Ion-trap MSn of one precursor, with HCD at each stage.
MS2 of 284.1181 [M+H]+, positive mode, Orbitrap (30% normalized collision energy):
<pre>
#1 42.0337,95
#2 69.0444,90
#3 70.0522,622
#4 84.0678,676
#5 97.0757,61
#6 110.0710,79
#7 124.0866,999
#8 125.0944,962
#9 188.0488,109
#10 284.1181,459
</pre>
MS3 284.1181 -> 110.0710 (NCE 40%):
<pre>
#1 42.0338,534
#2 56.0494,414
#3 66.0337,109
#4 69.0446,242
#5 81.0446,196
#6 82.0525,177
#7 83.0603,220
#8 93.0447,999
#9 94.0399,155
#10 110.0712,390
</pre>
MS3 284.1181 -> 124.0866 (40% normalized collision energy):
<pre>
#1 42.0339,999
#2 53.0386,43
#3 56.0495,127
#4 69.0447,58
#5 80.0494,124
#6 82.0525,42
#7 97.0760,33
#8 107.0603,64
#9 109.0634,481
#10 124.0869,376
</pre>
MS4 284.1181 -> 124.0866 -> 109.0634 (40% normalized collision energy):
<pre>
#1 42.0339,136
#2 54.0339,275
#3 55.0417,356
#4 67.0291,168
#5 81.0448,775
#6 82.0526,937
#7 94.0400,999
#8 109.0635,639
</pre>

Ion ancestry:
C11H18N5O2S+ -(C6H10N2O2S)-> C5H8N3+
C11H18N5O2S+ -(C5H8N2O2S)-> C6H10N3+ -(CH3)-> C5H7N3+
- What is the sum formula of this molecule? C11H17N5O2S
- Candidate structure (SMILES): CCc1nn(C)cc1NS(=O)(=O)c1c(C)cnn1C
- Which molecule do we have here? N-(3-ethyl-1-methyl-1H-pyrazol-4-yl)-1,4-dimethyl-1H-pyrazole-5-sulfonamide
